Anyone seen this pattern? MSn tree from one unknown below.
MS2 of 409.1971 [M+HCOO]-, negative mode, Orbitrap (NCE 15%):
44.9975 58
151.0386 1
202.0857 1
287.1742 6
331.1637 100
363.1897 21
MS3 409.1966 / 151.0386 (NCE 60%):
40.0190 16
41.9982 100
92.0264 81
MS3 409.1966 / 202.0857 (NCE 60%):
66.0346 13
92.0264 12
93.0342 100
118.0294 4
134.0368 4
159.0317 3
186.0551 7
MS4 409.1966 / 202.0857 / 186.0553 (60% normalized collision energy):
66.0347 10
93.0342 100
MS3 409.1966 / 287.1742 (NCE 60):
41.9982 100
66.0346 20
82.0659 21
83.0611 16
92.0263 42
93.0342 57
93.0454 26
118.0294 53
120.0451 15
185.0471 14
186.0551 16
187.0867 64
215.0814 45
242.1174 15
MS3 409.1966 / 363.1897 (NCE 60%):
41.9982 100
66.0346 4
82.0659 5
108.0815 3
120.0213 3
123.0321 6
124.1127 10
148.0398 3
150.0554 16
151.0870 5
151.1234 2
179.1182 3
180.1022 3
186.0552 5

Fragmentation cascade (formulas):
C20H29N2O7-, minus CH2O2 gives C19H27N2O5-
FORMULA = C19H28N2O5
NAME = methyl N-(4-(((4-methoxyphenyl)carbonyl)amino)butanoyl)leucinate
SMILES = COC(=O)C(CC(C)C)NC(=O)CCCNC(=O)c1ccc(OC)cc1
